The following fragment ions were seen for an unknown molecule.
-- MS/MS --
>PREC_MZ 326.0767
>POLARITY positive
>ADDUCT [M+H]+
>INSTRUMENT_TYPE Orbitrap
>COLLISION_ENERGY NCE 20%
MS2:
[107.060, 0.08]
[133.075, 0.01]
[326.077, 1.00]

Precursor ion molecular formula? C14H14F2N3O2S+. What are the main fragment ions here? 107.060 C6H7N2+. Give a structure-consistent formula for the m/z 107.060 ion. C6H7N2+. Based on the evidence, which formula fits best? C14H13F2N3O2S. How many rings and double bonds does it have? 9. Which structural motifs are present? sulfonamide, benzene ring, pyridine, aryl fluoride. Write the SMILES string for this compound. O=S(=O)(NC1CN(c2ccccn2)C1)c1cc(F)cc(F)c1.
